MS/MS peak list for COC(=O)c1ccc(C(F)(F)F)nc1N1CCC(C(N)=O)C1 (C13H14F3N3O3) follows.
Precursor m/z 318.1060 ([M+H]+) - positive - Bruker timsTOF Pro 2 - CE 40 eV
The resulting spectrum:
strong (>30%): 223.049 241.059 269.054
medium (5-30%): 174.017 191.044 193.058 199.048 203.044 205.058 213.064 221.053 225.064 243.075
weak (<5%): 144.069 212.056 273.086
